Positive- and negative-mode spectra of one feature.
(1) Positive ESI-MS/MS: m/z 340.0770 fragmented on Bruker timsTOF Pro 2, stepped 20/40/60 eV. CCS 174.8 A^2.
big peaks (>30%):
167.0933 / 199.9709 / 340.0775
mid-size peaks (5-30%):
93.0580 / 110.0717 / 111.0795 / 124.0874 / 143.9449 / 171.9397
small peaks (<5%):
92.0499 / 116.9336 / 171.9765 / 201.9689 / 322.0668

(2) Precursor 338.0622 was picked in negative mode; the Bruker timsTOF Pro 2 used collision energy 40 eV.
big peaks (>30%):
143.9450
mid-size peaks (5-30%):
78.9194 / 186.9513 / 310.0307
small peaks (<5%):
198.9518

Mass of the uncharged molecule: 339.0697 from 340.0770 as [M+H]+, 339.0695 from 338.0622 as [M-H]-.
formula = C13H18BrN5O
fragments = from the [M-H]- precursor, 310.0307 C11H13BrN5O-, 186.9513 C5H4BrN2O-, 143.9450 C4H3BrN-, 78.9194 Br-
smiles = c1c(Br)cc(C(=O)NCC(C)c2nncn2C)n1CC
